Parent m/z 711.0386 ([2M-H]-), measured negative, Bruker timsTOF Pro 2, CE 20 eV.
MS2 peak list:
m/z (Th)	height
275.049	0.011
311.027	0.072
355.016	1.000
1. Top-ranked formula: C14H13ClN2O5S
